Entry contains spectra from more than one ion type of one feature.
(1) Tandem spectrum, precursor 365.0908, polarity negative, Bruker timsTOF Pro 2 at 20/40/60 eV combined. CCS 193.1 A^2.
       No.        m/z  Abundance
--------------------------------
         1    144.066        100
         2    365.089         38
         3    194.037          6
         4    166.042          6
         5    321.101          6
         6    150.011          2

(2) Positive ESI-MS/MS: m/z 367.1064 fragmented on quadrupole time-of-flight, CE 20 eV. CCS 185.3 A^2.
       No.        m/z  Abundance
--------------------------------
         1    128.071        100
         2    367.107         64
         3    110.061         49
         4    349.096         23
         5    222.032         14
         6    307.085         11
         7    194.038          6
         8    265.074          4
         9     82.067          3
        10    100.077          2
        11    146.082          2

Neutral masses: 366.0981 from 365.0908 as [M-H]-, 366.0991 from 367.1064 as [M+H]+.
FORMULA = C17H19ClN2O5
FRAGMENTS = from the [M+H]+ precursor, 349.096 C17H18ClN2O4+; 307.085 C15H16ClN2O3+; 222.032 C11H9ClNO2+; 128.071 C6H10NO2+; 110.061 C6H8NO+
SMILES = O=C(O)CC1CN(C(=O)C2CCN(c3ccc(Cl)cc3)C2=O)CCO1
